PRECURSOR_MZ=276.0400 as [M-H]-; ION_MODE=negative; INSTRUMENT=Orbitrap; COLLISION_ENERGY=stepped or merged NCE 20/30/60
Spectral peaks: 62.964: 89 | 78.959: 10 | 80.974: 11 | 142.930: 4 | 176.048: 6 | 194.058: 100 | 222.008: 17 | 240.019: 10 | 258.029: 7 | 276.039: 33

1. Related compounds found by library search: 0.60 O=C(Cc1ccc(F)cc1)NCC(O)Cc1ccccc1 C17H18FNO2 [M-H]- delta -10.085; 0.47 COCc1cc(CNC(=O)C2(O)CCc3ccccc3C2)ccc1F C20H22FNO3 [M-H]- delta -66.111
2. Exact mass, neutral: 277.0480
3. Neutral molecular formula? C6H17NO7P2
4. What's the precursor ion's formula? C6H16NO7P2-
5. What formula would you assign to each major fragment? 222.008 C6H10NO4P2-, 194.058 C6H13NO4P-, 80.974 H2O3P-, 78.959 O3P-, 62.964 O2P-
6. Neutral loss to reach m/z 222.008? H6O3
7. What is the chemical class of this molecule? Organic acids and derivatives > Organic phosphonic acids and derivatives > Bisphosphonates
8. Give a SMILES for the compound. NCCCCCC(O)(P(=O)(O)O)P(=O)(O)O
9. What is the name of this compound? Neridronic acid
